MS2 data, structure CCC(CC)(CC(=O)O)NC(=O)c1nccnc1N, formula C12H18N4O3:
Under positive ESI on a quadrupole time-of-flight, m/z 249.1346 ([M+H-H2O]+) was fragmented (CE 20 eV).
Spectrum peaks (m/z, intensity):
207.124	100	C10H15N4O+
122.034	13	C5H4N3O+
86.097	12	C5H12N+
189.055	6
111.081	4	C7H11O+
